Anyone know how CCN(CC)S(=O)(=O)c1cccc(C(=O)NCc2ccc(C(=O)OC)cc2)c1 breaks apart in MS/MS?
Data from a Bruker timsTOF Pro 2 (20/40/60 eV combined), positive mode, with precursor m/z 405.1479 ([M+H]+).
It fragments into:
[105.0337]=8[C7H5O+] [121.0652]=55[C8H9O+] [149.0603]=55[C9H9O2+] [212.0709]=20 [238.0863]=8[C15H12NO2+] [302.0479]=8[C15H12NO4S+]
[373.1215]=100[C19H21N2O4S+] [375.1212]=10 [405.1480]=11[C20H25N2O5S+]
